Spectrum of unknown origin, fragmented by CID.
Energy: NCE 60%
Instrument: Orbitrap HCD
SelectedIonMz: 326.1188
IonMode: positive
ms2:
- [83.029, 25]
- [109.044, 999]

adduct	[M+H]+
precursor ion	C19H17FNO3+
fragments	109.044 C7H6F+
formula	C19H16FNO3
rdbe	12
groups	ester; methoxy; benzene ring; pyridine; aryl fluoride
smiles	COC(=O)c1cc(OCc2ccccc2F)c2cc(C)ccc2n1
